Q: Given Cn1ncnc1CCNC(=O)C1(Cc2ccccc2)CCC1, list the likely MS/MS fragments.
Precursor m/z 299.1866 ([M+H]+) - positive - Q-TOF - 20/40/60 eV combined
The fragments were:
91.0549;100% 110.0722;12% 117.0705;2% 145.1017;44% 281.1769;13% 299.1875;58%
CCS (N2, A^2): 166.1
